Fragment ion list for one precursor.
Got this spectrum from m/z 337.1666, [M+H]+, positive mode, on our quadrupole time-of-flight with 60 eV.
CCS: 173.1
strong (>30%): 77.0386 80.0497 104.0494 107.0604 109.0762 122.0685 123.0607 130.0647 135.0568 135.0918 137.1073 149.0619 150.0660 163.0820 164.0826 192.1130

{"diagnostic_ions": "77.0386 = phenyl", "formula": "C19H20N4O2", "smiles": "CCn1nc2c(cc1=O)CN(Cc1cc(-c3ccccc3)no1)CC2", "name": "2-ethyl-6-[(3-phenyl-1,2-oxazol-5-yl)methyl]-2H,3H,5H,6H,7H,8H-pyrido[4,3-c]pyridazin-3-one"}
